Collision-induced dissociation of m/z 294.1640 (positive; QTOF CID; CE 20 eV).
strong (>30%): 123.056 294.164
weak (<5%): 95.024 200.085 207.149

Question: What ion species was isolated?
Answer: [M+H]+
Question: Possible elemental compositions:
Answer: C15H23N3OS (+1.8 ppm), C12H24FN3O2S (-2.1 ppm), C16H24NO2P (+7.7 ppm), C17H21F2NO (-8.2 ppm), C15H20FN3O2 (+9.4 ppm); 18 CHNOPSFCl formulas within 10 ppm
Question: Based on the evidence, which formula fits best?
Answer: C15H23N3OS
Question: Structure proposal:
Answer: CCn1cc(C(=O)N2CCSC3(CCCCC3)C2)cn1
